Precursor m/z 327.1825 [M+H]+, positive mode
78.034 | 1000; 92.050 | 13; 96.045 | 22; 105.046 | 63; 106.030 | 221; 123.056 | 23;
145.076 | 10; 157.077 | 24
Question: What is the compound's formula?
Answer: C18H22N4O2
Question: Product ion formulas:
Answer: 106.030 C6H4NO+; 105.046 C6H5N2+; 78.034 C5H4N+
Question: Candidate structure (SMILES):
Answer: CCCC(C)(CNC(=O)c1ccccn1)NC(=O)c1ccccn1
Question: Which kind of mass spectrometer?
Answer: Bruker timsTOF Pro 2
Question: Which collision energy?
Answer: 60 eV
Question: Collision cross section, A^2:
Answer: 180.8
